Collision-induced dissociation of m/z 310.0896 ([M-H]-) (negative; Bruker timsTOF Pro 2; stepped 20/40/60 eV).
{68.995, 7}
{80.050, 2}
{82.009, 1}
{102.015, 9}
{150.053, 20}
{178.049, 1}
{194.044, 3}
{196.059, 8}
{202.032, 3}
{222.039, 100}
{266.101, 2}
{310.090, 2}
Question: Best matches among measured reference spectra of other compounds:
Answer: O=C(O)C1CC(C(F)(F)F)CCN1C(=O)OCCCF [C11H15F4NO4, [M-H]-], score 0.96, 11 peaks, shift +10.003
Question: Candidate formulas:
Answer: C13H17F4NOS (+0.6 ppm), C10H21N3O4S2 (-1.5 ppm), C12H16F3NO5 (-3.8 ppm), C12H23Cl2N3S (-6.7 ppm), C13H12F3N5O (-8.1 ppm); 45 CHNOPSFCl formulas within 10 ppm
Question: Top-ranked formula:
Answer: C12H16F3NO5
Question: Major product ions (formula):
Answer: 222.039 C8H7F3NO3-, 150.053 C6H7F3N-, 102.015 C4H2F2N-
Question: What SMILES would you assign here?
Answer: O=C(O)C1CC(C(F)(F)F)CCN1C(=O)OC1CCOC1
